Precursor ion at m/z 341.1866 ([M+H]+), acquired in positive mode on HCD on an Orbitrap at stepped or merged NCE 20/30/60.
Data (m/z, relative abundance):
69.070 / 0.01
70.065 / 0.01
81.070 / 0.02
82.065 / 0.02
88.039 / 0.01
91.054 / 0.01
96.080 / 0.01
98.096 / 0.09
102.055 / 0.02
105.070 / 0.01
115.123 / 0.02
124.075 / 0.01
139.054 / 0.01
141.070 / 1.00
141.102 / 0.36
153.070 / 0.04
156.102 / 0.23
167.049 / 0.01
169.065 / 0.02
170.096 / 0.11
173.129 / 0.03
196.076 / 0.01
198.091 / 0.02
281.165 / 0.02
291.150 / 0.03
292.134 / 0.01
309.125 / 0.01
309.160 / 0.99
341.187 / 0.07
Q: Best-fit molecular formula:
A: C20H24N2O3
Q: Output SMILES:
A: COC(=O)N1CCC(CNC(=O)Cc2cccc3ccccc23)CC1
